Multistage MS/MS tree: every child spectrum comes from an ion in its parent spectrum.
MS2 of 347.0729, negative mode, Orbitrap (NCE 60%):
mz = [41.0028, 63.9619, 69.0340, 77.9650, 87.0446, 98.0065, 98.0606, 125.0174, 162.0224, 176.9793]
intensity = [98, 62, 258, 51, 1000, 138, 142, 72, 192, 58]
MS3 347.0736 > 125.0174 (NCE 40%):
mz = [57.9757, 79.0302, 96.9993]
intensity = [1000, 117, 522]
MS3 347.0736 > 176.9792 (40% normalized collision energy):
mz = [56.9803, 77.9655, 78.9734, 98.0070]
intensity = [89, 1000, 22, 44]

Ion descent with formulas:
C13H19N2O5S2- -(C9H14O3)-> C4H5N2O2S2-
What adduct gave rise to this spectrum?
[M-H]-
Which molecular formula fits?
C13H20N2O5S2
Which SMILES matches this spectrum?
Cc1ncc(S(=O)(=O)N2CCC(O)(C(C)(C)C(=O)O)CC2)s1
Title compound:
2-{4-hydroxy-1-[(2-methyl-1,3-thiazol-5-yl)sulfonyl]piperidin-4-yl}-2-methylpropanoic acid
